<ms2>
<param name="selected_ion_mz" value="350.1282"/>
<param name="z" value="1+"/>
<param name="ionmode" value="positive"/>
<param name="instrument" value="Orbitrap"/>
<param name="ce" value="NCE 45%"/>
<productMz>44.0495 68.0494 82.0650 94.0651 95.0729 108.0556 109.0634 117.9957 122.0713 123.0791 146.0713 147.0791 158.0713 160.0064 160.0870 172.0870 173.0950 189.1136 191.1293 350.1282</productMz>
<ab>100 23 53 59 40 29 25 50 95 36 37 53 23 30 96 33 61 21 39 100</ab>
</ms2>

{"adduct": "[M+H]+", "neutral_mass": "349.1209", "precursor_ion": "C15H20N5O3S+", "fragments": "160.0870 C9H10N3+; 147.0791 C8H9N3+; 122.0713 C6H8N3+; 117.9957 C3H4NO2S+; 95.0729 C6H9N+; 94.0651 C6H8N+; 82.0650 C5H8N+; 44.0495 C2H6N+", "formula": "C15H19N5O3S", "rdbe": "9", "groups": "sulfonamide, pyrrolidine", "smiles": "Cc1noc(C)c1S(=O)(=O)N1CC2CN(c3cnccn3)CC2C1"}
